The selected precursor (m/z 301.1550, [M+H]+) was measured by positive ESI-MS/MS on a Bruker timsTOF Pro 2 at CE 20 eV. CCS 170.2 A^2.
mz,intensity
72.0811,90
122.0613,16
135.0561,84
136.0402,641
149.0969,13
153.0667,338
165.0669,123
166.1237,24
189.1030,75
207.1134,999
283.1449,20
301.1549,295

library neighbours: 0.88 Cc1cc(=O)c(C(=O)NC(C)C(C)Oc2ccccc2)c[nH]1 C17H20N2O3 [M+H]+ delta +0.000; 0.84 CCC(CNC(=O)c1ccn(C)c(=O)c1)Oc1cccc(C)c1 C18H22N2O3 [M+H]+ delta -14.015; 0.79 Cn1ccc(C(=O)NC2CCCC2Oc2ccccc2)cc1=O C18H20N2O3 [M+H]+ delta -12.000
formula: C17H20N2O3
precursor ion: C17H21N2O3+
fragments: 207.1134 C11H15N2O2+, 153.0667 C7H9N2O2+, 136.0402 C7H6NO2+
smiles: CCC(CNC(=O)c1c[nH]c(C)cc1=O)Oc1ccccc1
